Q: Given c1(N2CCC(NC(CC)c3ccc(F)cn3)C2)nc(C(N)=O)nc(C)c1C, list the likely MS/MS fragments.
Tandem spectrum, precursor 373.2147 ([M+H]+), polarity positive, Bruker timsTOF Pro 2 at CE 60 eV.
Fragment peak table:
over 30%: 110.040 / 163.098 / 138.072
5 to 30%: 134.072 / 174.103 / 146.072 / 105.045 / 136.087 / 157.076 / 191.129 / 93.045
CCS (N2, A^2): 187.5
